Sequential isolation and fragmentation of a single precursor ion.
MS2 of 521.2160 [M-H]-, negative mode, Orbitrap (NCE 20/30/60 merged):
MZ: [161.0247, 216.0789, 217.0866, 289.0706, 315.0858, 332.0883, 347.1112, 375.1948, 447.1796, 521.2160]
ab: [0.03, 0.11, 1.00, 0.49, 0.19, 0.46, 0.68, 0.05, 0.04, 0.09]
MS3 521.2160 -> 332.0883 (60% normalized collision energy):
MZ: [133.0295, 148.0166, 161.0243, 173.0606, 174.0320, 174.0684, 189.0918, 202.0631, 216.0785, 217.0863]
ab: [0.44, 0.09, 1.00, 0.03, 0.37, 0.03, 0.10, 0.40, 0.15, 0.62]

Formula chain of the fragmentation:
C30H33O8- -(C13H17O)-> C17H16O7-
- MolecularFormula: C30H34O8
- Write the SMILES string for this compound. COC(=O)C1(Cc2ccc(O)c(CC=C(C)C)c2)OC(=O)C(OC)=C1c1cc(O)c(O)c(CC=C(C)C)c1
